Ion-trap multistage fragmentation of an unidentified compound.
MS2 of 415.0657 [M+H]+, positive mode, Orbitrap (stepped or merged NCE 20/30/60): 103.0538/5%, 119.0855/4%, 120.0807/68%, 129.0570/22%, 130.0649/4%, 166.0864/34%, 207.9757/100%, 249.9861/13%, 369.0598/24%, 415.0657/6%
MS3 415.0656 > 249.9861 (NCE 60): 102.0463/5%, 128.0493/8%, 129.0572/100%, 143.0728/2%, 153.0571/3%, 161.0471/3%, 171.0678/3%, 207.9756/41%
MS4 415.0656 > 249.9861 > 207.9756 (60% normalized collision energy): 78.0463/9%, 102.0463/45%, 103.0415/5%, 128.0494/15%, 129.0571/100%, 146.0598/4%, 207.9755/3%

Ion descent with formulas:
C20H20BrN2O3+ -(C9H11NO2)-> C11H9BrNO+ -(C2H2O)-> C9H7BrN+
{"formula": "C20H19BrN2O3", "smiles": "O=C(CCn1ccc2c(Br)cccc21)NC(Cc1ccccc1)C(=O)O"}
